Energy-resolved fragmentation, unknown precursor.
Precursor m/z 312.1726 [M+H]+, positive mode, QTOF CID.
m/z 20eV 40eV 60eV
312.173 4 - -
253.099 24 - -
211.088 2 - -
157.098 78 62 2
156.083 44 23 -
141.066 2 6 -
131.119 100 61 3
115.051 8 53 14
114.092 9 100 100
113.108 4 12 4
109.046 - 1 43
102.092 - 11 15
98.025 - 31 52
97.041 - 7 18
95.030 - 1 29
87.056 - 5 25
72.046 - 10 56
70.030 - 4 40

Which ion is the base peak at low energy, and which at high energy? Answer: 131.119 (C6H15N2O+) and 114.092 (C6H12NO+), respectively.
Fragments: 253.099 C12H14FN2O3+, 157.098 C7H13N2O2+, 156.083 C8H11FNO+, 131.119 C6H15N2O+, 115.051 C4H7N2O2+, 114.092 C6H12NO+, 113.108 C6H13N2+, 109.046 C7H6F+
Formula: C15H22FN3O3
Smiles: CC(C)NC(=O)CCNC(=O)NCCOc1cccc(F)c1
